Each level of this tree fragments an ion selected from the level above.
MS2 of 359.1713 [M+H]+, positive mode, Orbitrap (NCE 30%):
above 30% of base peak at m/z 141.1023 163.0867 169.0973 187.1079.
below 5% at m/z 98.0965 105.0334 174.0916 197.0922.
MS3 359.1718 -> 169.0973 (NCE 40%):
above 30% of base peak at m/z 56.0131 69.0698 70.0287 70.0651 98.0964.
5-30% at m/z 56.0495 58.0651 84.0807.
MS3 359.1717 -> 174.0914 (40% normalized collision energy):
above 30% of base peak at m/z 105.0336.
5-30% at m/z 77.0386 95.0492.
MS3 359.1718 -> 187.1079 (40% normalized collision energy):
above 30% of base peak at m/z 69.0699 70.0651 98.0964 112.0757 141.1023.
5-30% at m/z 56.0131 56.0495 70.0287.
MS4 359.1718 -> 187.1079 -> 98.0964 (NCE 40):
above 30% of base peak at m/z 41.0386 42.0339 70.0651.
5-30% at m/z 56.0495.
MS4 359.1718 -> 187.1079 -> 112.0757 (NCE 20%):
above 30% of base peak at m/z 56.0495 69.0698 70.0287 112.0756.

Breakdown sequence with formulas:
C18H23N4O4+ -(C10H10N2O2)-> C8H13N2O2+
1. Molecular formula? C18H22N4O4
2. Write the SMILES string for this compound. CCC1(CC)NC(=O)N(CC(=O)Nc2ccc3c(c2)C(=O)NCC3)C1=O
